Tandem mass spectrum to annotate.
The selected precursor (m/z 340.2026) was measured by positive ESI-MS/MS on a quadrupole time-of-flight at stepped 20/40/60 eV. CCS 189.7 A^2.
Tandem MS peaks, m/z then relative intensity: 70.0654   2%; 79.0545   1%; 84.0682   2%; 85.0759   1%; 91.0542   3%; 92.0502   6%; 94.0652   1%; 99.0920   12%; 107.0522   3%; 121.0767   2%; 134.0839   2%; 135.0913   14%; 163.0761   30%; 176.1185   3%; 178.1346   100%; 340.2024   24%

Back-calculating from [M+H]+, 340.2026 - 1.0073 yields a neutral mass of 339.1953 Da.
Taking C20H25N3O2 from the 29 candidates at 10 ppm (+1.9 ppm error, RDBE 10).
Major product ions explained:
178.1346 C10H16N3+, loss of C10H10O2
163.0761 C10H11O2+, loss of C10H15N3
135.0913 C8H11N2+, loss of C12H15NO2
99.0920 C5H11N2+, loss of C15H15NO2
92.0502 C6H6N+, loss of C14H20N2O2
91.0542 C7H7+, loss of C13H19N3O2; benzyl/tropylium
Fragment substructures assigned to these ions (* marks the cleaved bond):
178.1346 *N1CCN(Cc2ccccn2)CC1
163.0761 *C(=O)c1cc(C(C)C)ccc1O
99.0920 *CN1CCN(*)CC1
92.0502 *Cc1ccccn1
These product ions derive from CC(C)c1ccc(O)c(C(=O)N2CCN(Cc3ccccn3)CC2)c1, molecular formula C20H25N3O2.
